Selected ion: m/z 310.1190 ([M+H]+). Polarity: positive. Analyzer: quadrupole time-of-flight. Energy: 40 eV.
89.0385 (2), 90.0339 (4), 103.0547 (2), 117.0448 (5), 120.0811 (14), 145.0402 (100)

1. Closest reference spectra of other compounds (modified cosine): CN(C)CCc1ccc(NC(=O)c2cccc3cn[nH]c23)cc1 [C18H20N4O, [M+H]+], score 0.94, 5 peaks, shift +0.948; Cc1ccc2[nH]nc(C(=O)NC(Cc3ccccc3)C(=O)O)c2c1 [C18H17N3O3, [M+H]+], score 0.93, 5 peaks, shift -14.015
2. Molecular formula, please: C17H15N3O3
3. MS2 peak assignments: 145.0402 C8H5N2O+, 120.0811 C8H10N+, 117.0448 C7H5N2+
4. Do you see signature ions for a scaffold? 120.0811 = phenylalanine immonium
5. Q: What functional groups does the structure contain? carboxylic acid; amide; benzene ring; pyrazole
6. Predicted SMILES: OC(=O)C(Cc1ccccc1)NC(=O)c1n[nH]c2ccccc12
7. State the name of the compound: 2-[(1H-indazol-3-yl)formamido]-3-phenylpropanoic acid
